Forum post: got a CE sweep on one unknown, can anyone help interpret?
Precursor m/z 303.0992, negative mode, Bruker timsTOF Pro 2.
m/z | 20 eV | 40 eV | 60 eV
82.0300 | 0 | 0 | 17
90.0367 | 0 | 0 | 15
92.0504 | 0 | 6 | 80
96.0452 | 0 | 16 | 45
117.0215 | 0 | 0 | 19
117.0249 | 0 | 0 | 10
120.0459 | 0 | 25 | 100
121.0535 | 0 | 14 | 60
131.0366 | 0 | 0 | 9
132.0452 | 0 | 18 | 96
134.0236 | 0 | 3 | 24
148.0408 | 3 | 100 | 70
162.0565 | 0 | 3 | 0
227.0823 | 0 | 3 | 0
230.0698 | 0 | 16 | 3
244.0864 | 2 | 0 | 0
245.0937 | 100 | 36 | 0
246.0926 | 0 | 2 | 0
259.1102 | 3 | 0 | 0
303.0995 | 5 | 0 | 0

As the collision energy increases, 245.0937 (C13H13N2O3-) gives way to 120.0459 (C7H6NO-) as the dominant ion.
1. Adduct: [M-H]-
2. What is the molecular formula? C15H16N2O5
3. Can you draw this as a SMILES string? Cc1nc(C)c(C(=O)Nc2ccc(OCC(=O)O)cc2C)o1
